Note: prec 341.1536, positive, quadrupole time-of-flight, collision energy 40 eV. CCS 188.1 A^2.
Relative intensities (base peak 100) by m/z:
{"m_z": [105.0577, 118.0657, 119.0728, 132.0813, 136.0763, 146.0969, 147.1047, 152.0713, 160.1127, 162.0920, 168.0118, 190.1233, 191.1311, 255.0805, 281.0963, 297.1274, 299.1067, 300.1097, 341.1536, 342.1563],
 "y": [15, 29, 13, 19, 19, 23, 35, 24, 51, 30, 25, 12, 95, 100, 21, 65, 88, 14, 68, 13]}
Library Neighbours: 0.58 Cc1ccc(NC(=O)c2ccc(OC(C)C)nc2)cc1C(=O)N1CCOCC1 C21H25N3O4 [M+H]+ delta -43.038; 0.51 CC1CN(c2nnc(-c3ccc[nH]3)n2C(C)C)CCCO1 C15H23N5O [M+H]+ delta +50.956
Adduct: [M+H]+
Candidate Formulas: C16H24N2O4S (+1.9 ppm), C14H26F2N2OS2 (+2.5 ppm), C9H21FN8O3S (+6.4 ppm), C12H17F5N6 (+8.3 ppm); 59 CHNOPSFCl formulas within 10 ppm
Formula: C16H24N2O4S
Precursor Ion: C16H25N2O4S+
Smiles: C1COCCN1S(=O)(=O)c1ccc(N2CCOC(CC)C2)cc1
